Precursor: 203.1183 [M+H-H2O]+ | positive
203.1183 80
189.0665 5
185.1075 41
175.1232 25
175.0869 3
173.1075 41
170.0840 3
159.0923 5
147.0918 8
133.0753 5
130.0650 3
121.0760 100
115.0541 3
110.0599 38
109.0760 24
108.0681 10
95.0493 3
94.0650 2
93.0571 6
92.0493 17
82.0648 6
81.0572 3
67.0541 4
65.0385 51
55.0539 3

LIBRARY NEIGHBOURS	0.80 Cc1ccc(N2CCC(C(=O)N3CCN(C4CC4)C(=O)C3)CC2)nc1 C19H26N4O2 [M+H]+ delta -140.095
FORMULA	C12H16N2O2
GROUPS	carboxylic acid, pyridine, piperidine
SMILES	c1(C)ccc(N2CCC(C(=O)O)CC2)nc1
INSTRUMENT	Orbitrap ID-X, MSn scans merged into one pseudo-MS2
COLLISION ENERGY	merged NCE 20/30/40/60
